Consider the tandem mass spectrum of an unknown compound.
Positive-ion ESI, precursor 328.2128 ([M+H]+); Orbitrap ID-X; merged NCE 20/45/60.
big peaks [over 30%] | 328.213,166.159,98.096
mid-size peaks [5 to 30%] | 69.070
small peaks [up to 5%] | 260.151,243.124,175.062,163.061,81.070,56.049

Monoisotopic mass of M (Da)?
327.2059
What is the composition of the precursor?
C18H26N5O+
What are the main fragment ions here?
243.124 C13H15N4O+; 175.062 C8H7N4O+; 166.159 C11H20N+; 163.061 C7H7N4O+; 98.096 C6H12N+; 69.070 C5H9+
Identify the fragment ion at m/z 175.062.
C8H7N4O+
Neutral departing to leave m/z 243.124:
C5H11N
Molecular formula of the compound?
C18H25N5O
What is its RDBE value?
9
Compound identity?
2-[(1-cyclopentylpiperidin-4-yl)methyl]-6-(1H-pyrazol-1-yl)-2,3-dihydropyridazin-3-one
Structure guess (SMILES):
O=c1ccc(-n2cccn2)nn1CC1CCN(C2CCCC2)CC1
